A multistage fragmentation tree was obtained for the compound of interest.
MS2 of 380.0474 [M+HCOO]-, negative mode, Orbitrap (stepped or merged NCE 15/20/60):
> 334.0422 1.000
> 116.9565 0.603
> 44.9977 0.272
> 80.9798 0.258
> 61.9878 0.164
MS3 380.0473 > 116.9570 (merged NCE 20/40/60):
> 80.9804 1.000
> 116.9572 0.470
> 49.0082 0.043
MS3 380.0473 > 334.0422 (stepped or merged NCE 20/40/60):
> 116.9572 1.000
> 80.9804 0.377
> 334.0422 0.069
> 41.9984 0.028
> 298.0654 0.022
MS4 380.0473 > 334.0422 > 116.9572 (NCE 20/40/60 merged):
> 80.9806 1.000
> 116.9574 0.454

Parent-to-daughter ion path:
C16H15ClN3O4S- -(C12H13N3O4)-> C4H2ClS-
C16H15ClN3O4S- -(CH2O2)-> C15H13ClN3O2S- -(C11H11N3O2)-> C4H2ClS-
Formula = C15H14ClN3O2S
Smiles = Cn1cc(-c2ccco2)nc1CCNC(=O)c1ccc(Cl)s1
